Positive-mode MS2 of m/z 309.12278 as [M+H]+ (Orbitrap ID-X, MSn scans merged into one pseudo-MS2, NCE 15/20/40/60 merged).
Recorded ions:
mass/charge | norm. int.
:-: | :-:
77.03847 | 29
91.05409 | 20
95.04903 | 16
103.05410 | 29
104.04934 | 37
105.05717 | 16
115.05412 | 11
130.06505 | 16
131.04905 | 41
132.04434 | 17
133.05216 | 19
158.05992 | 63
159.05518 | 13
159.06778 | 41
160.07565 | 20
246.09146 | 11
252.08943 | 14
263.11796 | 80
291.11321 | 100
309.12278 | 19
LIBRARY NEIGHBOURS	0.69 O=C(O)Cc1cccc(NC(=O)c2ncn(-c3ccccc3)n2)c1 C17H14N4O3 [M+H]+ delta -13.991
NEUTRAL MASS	308.1161
FORMULA	C18H16N2O3
NEUTRAL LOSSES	H2O (water) to 291.11321
DIAGNOSTIC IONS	91.05409 = benzyl/tropylium; 77.03847 = phenyl
SMILES	C#CCOc1ccccc1C=NNC(=O)C(O)c1ccccc1
